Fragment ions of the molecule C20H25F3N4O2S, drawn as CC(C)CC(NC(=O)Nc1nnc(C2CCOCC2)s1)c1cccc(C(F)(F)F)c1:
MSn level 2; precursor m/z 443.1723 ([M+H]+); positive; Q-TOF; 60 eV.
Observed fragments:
# +++ 30-100%
186.070
# ++ 5-30%
168.060	75.003	153.050	159.043	173.058	133.046	156.060	140.030
# + 0-5%
142.044	126.038	212.050	128.029	141.036	169.053	152.029
Collision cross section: 209.5
